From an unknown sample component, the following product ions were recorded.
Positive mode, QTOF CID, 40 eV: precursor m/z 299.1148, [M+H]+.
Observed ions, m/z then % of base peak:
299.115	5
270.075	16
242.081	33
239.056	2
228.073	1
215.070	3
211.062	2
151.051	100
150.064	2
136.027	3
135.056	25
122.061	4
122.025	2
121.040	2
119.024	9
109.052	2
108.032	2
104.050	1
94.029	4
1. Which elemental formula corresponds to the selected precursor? C15H15N4O3+
2. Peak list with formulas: 270.075 C13H10N4O3+, 122.061 C7H8NO+, 94.029 C5H4NO+
3. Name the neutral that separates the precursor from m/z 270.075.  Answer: C2H5
4. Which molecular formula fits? C15H14N4O3
5. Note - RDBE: 11
6. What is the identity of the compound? 3-ethoxy-2-[3-(2-methoxypyridin-4-yl)-1,2,4-oxadiazol-5-yl]pyridine
7. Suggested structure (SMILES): CCOc1cccnc1-c1nc(-c2ccnc(OC)c2)no1
